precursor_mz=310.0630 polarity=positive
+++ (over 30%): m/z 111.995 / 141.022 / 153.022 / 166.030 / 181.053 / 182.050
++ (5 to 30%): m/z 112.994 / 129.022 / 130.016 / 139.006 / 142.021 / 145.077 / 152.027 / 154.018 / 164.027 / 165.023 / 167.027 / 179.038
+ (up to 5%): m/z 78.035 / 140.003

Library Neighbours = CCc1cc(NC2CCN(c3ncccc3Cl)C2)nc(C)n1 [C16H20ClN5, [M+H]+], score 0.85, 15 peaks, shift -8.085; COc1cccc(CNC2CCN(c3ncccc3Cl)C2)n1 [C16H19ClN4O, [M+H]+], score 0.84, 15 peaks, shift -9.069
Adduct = [M+H]+
Neutral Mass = 309.0548
Candidate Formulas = C9H14ClFN5O2P (-0.1 ppm), C8H15N5O4S2 (-2.7 ppm), C13H13Cl2N5 (+3.0 ppm), C12H12F4NO2P (+5.0 ppm), C10H9FN7O2P (+5.8 ppm); 65 CHNOPSFCl formulas within 10 ppm
Formula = C13H13Cl2N5
Smiles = Clc1cnc(NC2CCN(c3ncccc3Cl)C2)nc1
Instrument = Bruker timsTOF Pro 2
Collision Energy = 40 eV
Ccs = 164.0
